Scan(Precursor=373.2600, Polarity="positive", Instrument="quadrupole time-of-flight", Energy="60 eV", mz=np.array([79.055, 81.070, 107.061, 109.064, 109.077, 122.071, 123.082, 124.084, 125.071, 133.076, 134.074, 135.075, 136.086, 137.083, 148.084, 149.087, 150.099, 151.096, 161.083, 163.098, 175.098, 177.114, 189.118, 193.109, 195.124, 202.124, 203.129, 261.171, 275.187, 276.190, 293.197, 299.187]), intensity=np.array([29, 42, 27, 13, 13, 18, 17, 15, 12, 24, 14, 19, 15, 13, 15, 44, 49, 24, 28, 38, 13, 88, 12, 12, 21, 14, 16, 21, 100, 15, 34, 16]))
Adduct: [M+H]+
Neutral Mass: 372.2525
Formula: C21H32N4O2
Fragments: 293.197 C15H25N4O2+; 275.187 C15H23N4O+; 177.114 C9H13N4+; 163.098 C8H11N4+; 161.083 C8H9N4+; 133.076 C8H9N2+; 81.070 C6H9+; 79.055 C6H7+
Smiles: Cc1c(N2CCOC3(CCCC3)C2)ncnc1N1CCOC2(CCCC2)C1
